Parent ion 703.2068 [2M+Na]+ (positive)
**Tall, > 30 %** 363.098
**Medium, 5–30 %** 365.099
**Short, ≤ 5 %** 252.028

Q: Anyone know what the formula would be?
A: C15H20N2O5S
Q: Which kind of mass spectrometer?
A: Bruker timsTOF Pro 2
Q: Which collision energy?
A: 40 eV
Q: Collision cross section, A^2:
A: 254.6
